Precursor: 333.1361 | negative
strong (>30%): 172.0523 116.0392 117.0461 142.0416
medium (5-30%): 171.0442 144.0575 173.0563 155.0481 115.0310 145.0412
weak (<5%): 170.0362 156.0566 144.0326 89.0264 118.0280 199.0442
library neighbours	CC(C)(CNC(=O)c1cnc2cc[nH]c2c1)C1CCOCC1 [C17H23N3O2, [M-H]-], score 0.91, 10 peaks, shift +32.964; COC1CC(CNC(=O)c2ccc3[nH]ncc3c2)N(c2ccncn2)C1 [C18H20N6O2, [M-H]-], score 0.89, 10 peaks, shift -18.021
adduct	[M-H]-
formula	C19H18N4O2
fragments	172.0523 C9H6N3O-; 144.0575 C8H6N3-; 142.0416 C8H4N3-; 116.0392 C7H4N2-; 115.0310 C7H3N2-
smiles	O=C(NCC(=O)N1CCCc2ccccc21)c1ccc2[nH]ncc2c1
instrument	Bruker timsTOF Pro 2
collision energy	60 eV
ccs	181.0
